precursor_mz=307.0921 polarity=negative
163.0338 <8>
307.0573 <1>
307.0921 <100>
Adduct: [M-H]-
Formula: C18H16N2OS
Fragments: 163.0338 C8H7N2S-
Rdbe: 12
Groups: amide, benzene ring, thiazole
Smiles: Cc1ccc2nc(NC(=O)C3CC3c3ccccc3)sc2c1
Name: N-(6-Methyl-1,3-benzothiazol-2-yl)-2-phenylcyclopropanecarboxamide
Instrument: Orbitrap ID-X
Collision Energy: 20% (normalized)
